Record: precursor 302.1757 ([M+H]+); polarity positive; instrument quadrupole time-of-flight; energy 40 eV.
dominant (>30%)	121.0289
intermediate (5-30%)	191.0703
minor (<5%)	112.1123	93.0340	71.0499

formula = C18H23NO3
fragments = 191.0703 C11H11O3+; 121.0289 C7H5O2+; 93.0340 C6H5O+
rdbe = 8
smiles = O=C(c1ccc(OC2CCOC2)cc1)N1CCC2(CC1)CC2
